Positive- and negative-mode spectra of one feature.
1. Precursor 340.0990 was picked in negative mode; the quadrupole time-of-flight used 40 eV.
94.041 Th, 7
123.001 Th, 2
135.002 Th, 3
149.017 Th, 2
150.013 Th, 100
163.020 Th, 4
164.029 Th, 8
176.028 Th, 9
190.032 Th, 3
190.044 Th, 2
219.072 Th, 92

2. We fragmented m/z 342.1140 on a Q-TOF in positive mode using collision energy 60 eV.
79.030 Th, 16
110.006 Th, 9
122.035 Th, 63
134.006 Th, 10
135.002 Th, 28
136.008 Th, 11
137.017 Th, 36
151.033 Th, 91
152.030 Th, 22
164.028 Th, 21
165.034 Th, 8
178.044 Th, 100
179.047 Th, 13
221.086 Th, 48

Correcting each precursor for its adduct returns 341.1063 from 340.0990 as [M-H]-, 341.1067 from 342.1140 as [M+H]+.
1. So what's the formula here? C15H15N7OS
2. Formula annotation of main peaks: from the [M-H]- precursor, 219.072 C10H11N4S-; 176.028 C8H6N3S-; 164.029 C7H6N3S-; 150.013 C6H4N3S-; 94.041 C4H4N3-
3. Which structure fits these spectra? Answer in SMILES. O=C(Nc1ccncn1)N1CCN(c2ncnc3sccc23)CC1
